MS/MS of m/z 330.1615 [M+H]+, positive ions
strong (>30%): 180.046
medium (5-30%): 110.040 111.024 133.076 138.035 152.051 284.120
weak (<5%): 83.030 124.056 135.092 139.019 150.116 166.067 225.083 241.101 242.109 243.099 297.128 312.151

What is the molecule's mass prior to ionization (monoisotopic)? 329.1540
So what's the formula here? C18H20FN3O2
Name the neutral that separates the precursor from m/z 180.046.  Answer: C9H14N2
Does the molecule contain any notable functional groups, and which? amide, aniline nitrogen, benzene ring, aryl fluoride
SMILES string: C(C)Nc1cc(C)ccc1NC(=O)c1cc(NC(C)=O)ccc1F
Instrument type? Bruker timsTOF Pro 2
Collision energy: 40 eV
CCS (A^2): 181.8
